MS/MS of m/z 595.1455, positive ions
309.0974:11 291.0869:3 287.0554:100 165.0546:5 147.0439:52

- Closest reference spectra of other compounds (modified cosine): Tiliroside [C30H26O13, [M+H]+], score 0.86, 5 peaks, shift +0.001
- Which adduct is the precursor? [M+H]+
- Formula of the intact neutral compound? C30H26O13
- Exercise: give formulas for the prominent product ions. 309.0974 C15H17O7+; 287.0554 C15H11O6+; 147.0439 C9H7O2+
- Chemical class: Flavonoids / Flavonoid glycosides
- Annotation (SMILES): O=C(C=Cc1ccc(O)cc1)OCC1OC(Oc2ccc3c(=O)cc(-c4ccc(O)c(O)c4)oc3c2O)C(O)C(O)C1O
- Which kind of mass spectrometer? Orbitrap ID-X
- Collision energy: NCE 15
